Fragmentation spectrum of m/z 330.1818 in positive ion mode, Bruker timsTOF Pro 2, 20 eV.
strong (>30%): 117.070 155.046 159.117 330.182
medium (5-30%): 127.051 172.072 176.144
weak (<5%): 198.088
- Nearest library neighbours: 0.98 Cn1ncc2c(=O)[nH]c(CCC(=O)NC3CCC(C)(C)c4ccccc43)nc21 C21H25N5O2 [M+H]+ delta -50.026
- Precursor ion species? [M+H]+
- Possible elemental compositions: C18H23N3O3 (+1.8 ppm), C13H29F2N3S2 (-7.8 ppm), C13H21F2N7O (-9.2 ppm), C14H19N9O (+9.9 ppm); 36 CHNOPSFCl formulas within 10 ppm
- What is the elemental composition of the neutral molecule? C18H23N3O3
- Loss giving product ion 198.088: C10H12
- Annotated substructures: amide, benzene ring, pyrrolidine
- Top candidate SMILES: Cc1noc(COCC(=O)N2C(C)CC(c3ccccc3)C2C)n1
